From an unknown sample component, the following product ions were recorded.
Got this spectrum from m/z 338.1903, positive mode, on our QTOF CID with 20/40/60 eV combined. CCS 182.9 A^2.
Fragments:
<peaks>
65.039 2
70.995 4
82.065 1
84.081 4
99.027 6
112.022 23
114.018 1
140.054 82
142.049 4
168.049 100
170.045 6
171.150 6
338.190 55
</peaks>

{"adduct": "[M+H]+", "precursor_ion": "C17H28N3O2S+", "formula": "C17H27N3O2S", "groups": "amide, piperidine, thiazole", "smiles": "Cc1nc(CCCC(=O)N2CCC(NC(=O)C(C)C)CC2)cs1"}
